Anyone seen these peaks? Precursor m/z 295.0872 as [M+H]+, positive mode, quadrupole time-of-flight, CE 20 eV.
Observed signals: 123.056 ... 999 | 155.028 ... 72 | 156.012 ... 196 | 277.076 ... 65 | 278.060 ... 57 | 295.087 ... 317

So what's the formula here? C12H14N4O3S. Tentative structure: Cc1nc(CNC(=O)c2cc(C)n(C)n2)sc1C(=O)O.
